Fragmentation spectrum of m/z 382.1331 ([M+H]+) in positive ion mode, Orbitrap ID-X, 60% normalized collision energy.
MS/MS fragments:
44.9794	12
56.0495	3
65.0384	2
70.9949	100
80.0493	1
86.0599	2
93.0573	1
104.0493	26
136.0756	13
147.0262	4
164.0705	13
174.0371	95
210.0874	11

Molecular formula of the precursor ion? C19H20N5O2S+. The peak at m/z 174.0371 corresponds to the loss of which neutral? C9H12N4O2. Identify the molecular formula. C19H19N5O2S. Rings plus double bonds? 13. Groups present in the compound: amide, aniline nitrogen, benzene ring, morpholine, thiazole. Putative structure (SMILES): O=C(NCc1csc(-c2ccccc2)n1)c1ccc(N2CCOCC2)nn1.
